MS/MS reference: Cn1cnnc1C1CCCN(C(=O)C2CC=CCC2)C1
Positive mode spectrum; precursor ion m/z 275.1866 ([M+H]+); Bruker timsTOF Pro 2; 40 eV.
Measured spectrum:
79.055 : 8 "C6H7+"; 81.070 : 18 "C6H9+"; 97.064 : 3 "C6H9O+"; 98.072 : 5 "C4H8N3+"; 110.072 : 9 "C5H8N3+"; 138.103 : 100 "C7H12N3+"; 150.103 : 6 "C8H12N3+"; 167.130 : 64 "C8H15N4+"; 257.177 : 3 "C15H21N4+"
Collision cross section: 165.3
